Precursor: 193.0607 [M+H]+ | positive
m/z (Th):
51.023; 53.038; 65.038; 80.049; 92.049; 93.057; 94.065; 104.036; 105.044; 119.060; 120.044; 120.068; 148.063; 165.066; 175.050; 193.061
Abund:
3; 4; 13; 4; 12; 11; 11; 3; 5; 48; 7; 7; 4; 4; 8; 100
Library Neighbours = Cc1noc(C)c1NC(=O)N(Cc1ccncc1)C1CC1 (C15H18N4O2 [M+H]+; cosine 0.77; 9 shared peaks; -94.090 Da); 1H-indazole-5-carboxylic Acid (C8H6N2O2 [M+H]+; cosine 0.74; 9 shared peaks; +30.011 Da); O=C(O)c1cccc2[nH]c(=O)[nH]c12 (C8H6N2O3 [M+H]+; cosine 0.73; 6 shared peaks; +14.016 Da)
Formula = C9H8N2O3
Fragments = 175.050 C9H7N2O2+; 120.068 C7H8N2+; 119.060 C7H7N2+
Rdbe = 7
Smiles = Cn1cc(-c2ccc(C(=O)O)o2)cn1
Instrument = Orbitrap ID-X, MSn scans merged into one pseudo-MS2
Collision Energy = NCE 20/40/45/60 merged
